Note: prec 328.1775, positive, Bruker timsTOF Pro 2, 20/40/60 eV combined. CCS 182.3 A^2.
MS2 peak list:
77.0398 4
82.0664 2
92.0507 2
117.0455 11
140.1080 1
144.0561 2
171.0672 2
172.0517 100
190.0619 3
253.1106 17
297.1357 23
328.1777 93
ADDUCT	[M+H]+
FORMULA	C17H21N5O2
SMILES	c1cccc(-n2cnc(C(=O)N3CCC(CC(=O)NC)CC3)n2)c1
NAME	N-methyl-2-[1-(1-phenyl-1H-1,2,4-triazole-3-carbonyl)piperidin-4-yl]acetamide
